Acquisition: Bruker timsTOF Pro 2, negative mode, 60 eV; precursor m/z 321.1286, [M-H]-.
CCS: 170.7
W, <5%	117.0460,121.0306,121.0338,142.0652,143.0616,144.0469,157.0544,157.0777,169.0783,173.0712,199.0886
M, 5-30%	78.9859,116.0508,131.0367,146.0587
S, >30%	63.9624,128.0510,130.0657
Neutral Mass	322.1351
Formula	C16H22N2O3S
Smiles	CC(C)(C)S(=O)(=O)CCNC(=O)Cc1c[nH]c2ccccc12
